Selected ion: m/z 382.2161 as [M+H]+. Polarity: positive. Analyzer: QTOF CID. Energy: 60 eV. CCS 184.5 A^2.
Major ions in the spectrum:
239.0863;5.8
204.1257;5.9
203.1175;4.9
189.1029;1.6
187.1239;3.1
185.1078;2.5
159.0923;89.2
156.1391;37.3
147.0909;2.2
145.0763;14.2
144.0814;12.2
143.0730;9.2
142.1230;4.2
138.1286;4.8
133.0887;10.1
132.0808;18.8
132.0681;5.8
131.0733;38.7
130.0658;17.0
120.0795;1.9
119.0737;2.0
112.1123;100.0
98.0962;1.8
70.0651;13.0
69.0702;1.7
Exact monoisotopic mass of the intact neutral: 381.2086. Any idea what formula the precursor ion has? C19H32N3O3S+. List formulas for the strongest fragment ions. 159.0923 C10H11N2+; 156.1391 C9H18NO+; 145.0763 C9H9N2+; 132.0808 C9H10N+; 131.0733 C9H9N+; 130.0658 C9H8N+; 112.1123 C7H14N+; 70.0651 C4H8N+. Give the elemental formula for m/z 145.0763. C9H9N2+. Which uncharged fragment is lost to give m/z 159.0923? C9H21NO3S. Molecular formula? C19H31N3O3S. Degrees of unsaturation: 6. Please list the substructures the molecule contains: alcohol; tertiary amine; aniline nitrogen; sulfonamide; benzene ring; piperidine. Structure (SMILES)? CC1CCN(CC(O)CN2CCc3c(cccc3NS(C)(=O)=O)C2)CC1.
